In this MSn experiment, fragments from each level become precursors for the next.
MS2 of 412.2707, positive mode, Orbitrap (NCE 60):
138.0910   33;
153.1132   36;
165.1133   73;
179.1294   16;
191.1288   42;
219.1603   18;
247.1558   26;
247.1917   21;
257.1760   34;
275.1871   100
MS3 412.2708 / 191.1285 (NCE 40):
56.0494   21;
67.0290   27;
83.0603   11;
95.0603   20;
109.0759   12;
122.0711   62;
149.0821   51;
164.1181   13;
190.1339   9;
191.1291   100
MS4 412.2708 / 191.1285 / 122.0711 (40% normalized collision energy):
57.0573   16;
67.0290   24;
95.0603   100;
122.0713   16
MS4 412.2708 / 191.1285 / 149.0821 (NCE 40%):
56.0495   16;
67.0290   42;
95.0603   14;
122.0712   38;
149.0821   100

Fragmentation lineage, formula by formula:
C23H34N5O2+, minus C13H19NO2 gives C10H15N4+, minus C4H7N gives C6H8N3+
C23H34N5O2+, minus C13H19NO2 gives C10H15N4+, minus C3H6 gives C7H9N4+
adduct: [M+H]+
formula: C23H33N5O2
name: N-(4-ethoxyphenyl)-3-{1-[6-(propylamino)pyrimidin-4-yl]piperidin-4-yl}propanamide
smiles: CCCNc1cc(N2CCC(CCC(=O)Nc3ccc(OCC)cc3)CC2)ncn1
